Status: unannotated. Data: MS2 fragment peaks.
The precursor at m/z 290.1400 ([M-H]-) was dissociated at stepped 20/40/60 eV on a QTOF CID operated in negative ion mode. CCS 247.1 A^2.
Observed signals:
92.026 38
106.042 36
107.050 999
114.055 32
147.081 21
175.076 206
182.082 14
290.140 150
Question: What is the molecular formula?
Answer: C16H21NO4
Question: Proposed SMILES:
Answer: CCC(Oc1cccc(C)c1)C(=O)N1CCCC1C(=O)O
